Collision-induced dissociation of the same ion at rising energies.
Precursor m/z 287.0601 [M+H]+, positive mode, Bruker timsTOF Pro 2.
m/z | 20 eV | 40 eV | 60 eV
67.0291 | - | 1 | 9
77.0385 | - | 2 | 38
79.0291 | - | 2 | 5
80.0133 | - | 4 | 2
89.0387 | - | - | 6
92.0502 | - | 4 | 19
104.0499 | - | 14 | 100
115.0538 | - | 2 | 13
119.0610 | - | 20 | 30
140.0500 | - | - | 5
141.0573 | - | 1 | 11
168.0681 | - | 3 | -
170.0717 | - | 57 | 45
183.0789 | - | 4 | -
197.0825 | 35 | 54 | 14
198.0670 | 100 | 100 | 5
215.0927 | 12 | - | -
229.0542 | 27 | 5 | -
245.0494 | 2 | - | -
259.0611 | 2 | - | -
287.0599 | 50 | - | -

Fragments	229.0542 C11H9N4S+, 197.0825 C11H9N4+, 77.0385 C6H5+
Formula	C13H10N4O2S
Smiles	O=C(O)CSc1ccc2nnc(-c3ccccc3)n2n1
